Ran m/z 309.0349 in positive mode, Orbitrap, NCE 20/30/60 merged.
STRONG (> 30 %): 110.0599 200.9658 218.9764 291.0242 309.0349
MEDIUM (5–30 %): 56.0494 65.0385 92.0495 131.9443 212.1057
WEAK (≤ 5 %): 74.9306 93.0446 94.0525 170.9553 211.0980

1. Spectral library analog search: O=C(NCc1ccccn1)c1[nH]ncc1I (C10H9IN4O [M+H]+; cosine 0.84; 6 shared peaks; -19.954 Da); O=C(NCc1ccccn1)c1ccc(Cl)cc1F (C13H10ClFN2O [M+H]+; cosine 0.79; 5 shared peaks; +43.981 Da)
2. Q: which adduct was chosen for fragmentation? [M+H]+
3. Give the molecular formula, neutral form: C12H13BrN4O
4. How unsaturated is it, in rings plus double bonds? 8
5. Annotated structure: n1(C)nc(C(=O)NCc2ccccn2)c(Br)c1C
